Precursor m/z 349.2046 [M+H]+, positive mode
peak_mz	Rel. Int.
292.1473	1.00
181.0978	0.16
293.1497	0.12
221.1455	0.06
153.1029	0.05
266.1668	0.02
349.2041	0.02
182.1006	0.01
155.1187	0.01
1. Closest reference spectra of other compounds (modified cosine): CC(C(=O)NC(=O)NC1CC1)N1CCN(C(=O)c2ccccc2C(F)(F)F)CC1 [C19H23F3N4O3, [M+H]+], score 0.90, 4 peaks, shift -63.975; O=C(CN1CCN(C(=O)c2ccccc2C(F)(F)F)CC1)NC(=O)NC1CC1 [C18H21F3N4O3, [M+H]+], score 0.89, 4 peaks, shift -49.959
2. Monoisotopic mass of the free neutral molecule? 348.1962
3. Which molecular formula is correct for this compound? C18H25FN4O2
4. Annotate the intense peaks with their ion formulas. 292.1473 C15H19FN3O2+, 221.1455 C13H18FN2+, 181.0978 C9H13N2O2+
5. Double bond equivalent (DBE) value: 8
6. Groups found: amide, imide, tertiary amine, aniline nitrogen, urea, benzene ring, piperidine
7. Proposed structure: CC(C(=O)NC(=O)NC1CC1)N1CCC(Nc2ccc(F)cc2)CC1
8. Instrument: Bruker timsTOF Pro 2
9. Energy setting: 20 eV
10. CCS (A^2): 189.4
